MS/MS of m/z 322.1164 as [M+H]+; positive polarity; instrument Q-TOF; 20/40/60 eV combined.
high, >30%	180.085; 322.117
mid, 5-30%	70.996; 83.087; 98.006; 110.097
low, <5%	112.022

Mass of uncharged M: 321.1082. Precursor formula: C14H20N5S2+. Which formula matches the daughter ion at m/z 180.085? C10H14NS+. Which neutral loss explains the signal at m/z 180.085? C4H6N4S. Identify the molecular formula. C14H19N5S2. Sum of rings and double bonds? 8. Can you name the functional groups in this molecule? aniline nitrogen, thioether, thiazole, pyrimidine. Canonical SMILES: Nc1cc(N)nc(SCc2csc(C3CCCCC3)n2)n1.
